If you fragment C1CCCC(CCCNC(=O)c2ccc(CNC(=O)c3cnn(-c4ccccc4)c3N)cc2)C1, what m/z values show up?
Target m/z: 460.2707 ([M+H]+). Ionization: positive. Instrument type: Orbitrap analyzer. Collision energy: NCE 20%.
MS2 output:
ProductMz|INTENSITY|annotation
119.0854|10|
186.0665|100|C10H8N3O+
319.1204|4|C18H15N4O2+
460.2728|4|C27H34N5O2+
